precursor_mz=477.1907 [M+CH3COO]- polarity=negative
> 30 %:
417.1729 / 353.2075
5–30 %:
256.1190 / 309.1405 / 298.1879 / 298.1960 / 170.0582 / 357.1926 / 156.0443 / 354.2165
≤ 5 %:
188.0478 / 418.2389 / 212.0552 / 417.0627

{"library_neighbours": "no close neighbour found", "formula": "C19H26N6O3S", "fragments": "417.1729 C19H25N6O3S-", "groups": "amide; tertiary amine; sulfonamide; benzene ring; piperidine", "smiles": "c1nc2n(n1)-c1ccc(C(=O)N(CC(C)C)C3CCN(C)CC3)cc1S(=O)(=O)N2", "instrument": "Bruker timsTOF Pro 2", "collision_energy": "20/40/60 eV combined", "ccs": "209.6"}
